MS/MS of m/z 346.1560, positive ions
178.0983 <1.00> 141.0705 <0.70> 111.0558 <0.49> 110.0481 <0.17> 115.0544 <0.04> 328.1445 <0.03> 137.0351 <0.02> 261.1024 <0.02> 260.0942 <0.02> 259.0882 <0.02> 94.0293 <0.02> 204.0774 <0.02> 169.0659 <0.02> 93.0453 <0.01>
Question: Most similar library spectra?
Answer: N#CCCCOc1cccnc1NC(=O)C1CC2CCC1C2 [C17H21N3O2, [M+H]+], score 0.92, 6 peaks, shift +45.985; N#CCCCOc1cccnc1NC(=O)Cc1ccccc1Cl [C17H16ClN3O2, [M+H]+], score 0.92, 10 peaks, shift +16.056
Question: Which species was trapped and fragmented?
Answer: [M+H]+
Question: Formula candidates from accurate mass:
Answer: C10H24FN5O5S (+1.5 ppm), C21H19N3O2 (+2.9 ppm), C9H25FN7O2PS (-7.2 ppm); 60 CHNOPSFCl formulas within 10 ppm
Question: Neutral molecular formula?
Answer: C21H19N3O2
Question: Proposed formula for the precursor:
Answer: C21H20N3O2+
Question: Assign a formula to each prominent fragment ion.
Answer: 178.0983 C9H12N3O+; 141.0705 C11H9+; 111.0558 C5H7N2O+; 110.0481 C5H6N2O+
Question: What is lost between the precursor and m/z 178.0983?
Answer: C12H8O
Question: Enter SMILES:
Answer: c1cccc2cccc(CC(=O)Nc3ncccc3OCCCC#N)c12
Question: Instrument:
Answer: Bruker timsTOF Pro 2
Question: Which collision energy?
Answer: 40 eV
Question: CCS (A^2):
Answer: 177.1
